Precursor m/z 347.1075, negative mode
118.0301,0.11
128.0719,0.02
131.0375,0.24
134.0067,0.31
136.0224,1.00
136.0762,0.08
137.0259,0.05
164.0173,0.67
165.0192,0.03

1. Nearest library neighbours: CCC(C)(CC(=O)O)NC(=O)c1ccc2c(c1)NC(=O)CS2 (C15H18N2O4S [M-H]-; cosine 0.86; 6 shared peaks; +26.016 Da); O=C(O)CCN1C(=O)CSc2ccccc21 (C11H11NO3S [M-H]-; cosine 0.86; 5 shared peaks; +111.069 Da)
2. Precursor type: [M-H]-
3. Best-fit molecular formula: C17H20N2O4S
4. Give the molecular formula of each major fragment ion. 164.0173 C8H6NOS-; 136.0224 C7H6NS-; 134.0067 C7H4NS-
5. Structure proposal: O=C(O)C1CCCCN1C(=O)CCN1C(=O)CSc2ccccc21
6. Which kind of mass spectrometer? Bruker timsTOF Pro 2
7. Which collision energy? 60 eV
8. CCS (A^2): 252.5
